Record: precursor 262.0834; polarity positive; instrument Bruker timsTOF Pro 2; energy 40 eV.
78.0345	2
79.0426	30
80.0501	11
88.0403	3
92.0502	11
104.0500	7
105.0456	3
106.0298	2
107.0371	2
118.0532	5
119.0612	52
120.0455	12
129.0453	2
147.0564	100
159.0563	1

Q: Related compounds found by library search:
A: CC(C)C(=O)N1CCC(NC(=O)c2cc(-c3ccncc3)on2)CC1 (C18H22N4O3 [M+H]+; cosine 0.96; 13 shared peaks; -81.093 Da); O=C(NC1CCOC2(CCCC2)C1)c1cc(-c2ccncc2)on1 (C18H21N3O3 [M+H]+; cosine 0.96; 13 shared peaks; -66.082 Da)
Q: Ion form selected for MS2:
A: [M+H]+
Q: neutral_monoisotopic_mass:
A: 261.0750
Q: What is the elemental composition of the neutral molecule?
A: C12H11N3O4
Q: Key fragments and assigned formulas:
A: 147.0564 C8H7N2O+, 119.0612 C7H7N2+, 118.0532 C7H6N2+, 80.0501 C5H6N+, 79.0426 C5H5N+
Q: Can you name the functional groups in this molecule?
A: carboxylic acid; amide; pyridine
Q: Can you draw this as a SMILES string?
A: CN(CC(=O)O)C(=O)c1cc(-c2ccncc2)on1
